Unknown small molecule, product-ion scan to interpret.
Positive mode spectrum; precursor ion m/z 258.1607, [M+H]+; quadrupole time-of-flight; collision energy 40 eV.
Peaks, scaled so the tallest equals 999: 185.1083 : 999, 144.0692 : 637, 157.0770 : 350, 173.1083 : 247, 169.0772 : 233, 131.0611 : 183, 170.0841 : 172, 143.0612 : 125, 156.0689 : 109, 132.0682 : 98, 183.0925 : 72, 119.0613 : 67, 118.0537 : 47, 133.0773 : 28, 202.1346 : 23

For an [M+H]+ ion, the uncharged species has mass 258.1607 - 1.0073 = 257.1534 Da.
Accurate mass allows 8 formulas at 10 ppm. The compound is C15H19N3O (+2.4 ppm, 8 rings plus double bonds).
Interpretation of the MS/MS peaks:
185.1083 C12H13N2+, loss of C3H7NO
173.1083 C11H13N2+, loss of C4H7NO
169.0772 C11H9N2+, loss of C4H11NO
157.0770 C10H9N2+, loss of C5H11NO
144.0692 C9H8N2+, loss of C6H12NO
Interpreted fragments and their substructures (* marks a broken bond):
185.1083 *CCc1nc2ccccc2n1CC=C
173.1083 *Cc1nc2ccccc2n1CC=C
169.0772 *Cc1nc2ccccc2n1CC=C
157.0770 *c1nc2ccccc2n1CC=C
The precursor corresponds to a C15H19N3O species with structure C=CCn1c(CCNC(=O)CC)nc2ccccc21.
